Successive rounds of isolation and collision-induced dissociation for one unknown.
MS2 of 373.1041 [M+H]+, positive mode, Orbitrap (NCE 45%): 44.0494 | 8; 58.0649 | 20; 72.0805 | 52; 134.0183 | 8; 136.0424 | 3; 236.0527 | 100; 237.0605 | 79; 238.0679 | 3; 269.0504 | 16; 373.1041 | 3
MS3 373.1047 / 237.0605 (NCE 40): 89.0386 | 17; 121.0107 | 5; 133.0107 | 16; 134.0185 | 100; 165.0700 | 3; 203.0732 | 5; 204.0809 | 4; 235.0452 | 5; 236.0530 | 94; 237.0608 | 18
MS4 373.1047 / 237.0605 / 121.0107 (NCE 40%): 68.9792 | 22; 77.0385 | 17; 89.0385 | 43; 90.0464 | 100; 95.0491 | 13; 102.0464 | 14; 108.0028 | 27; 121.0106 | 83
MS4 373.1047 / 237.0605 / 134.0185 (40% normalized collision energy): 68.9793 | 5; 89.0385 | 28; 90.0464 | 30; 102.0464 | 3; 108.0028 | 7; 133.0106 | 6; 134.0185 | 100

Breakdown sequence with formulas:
C19H21N2O2S2+, minus C4H10NO2S gives C15H11NS+
{"formula": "C19H20N2O2S2", "smiles": "CCN(CC)S(=O)(=O)c1cccc(-c2csc(-c3ccccc3)n2)c1"}
